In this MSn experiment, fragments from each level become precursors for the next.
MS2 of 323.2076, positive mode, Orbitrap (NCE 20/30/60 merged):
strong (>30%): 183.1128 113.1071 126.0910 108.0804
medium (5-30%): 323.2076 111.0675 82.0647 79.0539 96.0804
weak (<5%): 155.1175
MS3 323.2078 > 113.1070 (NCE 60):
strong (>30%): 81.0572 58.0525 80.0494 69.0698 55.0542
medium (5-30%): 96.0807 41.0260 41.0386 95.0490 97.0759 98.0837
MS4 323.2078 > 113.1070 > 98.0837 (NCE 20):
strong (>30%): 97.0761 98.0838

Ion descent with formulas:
C16H27N4O3+ -(C10H14N2O3)-> C6H13N2+ -(CH3)-> C5H10N2+
What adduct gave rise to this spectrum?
[M+H]+
Best-fit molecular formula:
C16H26N4O3
Any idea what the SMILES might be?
o1nc(CCC(C)C)nc1CNC1C(=O)NCC12CCOCC2
